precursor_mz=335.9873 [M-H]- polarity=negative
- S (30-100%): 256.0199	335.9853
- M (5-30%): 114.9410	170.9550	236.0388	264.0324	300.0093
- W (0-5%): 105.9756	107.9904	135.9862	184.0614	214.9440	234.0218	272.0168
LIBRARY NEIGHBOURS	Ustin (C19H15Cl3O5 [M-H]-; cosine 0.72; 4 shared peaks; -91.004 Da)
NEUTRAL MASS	336.9942
FORMULA	C12H13Cl2NO4S
PRECURSOR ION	C12H12Cl2NO4S-
SMILES	O=C(O)CN(C(=O)c1cc(Cl)sc1Cl)C1CCOCC1
INSTRUMENT	Bruker timsTOF Pro 2
COLLISION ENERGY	20/40/60 eV combined
CCS	184.5
